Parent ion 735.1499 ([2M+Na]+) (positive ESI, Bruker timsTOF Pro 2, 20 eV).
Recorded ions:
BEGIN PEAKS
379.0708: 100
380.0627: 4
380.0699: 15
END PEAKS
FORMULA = C16H15F3N2O2S
PRECURSOR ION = C32H30F6N4NaO4S2+
